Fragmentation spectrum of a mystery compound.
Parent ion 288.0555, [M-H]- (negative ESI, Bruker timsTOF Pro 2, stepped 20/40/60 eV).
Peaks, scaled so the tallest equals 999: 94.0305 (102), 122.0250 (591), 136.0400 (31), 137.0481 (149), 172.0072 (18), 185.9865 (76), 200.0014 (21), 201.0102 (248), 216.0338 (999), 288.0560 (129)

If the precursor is [M-H]-, then M = 288.0555 + 1.0073 = 289.0628 Da.
Candidate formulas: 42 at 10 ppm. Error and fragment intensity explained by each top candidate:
C11H15NO6S +2.7 ppm, 100%
C14H12ClN3O2 +3.4 ppm, 100%
C13H12N3O3P +4.0 ppm, 100%
C7H9ClFN9O +8.7 ppm, 100%
Both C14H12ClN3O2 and C11H15NO6S rationalize the MS/MS pattern to the same extent, and the correct formula is C11H15NO6S (+2.7 ppm, RDBE 5).
The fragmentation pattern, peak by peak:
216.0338 C8H10NO4S-, loss of C3H4O2
201.0102 C7H7NO4S-, loss of C4H7O2
Spectrum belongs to 3-(3,4-dimethoxybenzenesulfonamido)propanoic acid (C11H15NO6S); structure given as COc1ccc(S(=O)(=O)NCCC(=O)O)cc1OC.
